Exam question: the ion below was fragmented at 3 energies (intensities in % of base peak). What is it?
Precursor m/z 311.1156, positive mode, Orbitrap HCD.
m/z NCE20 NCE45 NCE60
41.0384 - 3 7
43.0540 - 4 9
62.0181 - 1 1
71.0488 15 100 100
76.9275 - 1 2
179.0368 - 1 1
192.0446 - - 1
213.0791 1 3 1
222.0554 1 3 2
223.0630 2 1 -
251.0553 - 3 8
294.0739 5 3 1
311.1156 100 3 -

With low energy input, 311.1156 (C15H20ClN2O3+) is the prominent product ion; with high energy input, 71.0488 (C4H7O+) is.
How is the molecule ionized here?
[M+H]+
Assigned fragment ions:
71.0488 C4H7O+
Top-ranked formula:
C15H19ClN2O3
Canonical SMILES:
O=C(Nc1ccc(Cl)cc1N1CCOCC1)C1CCCO1
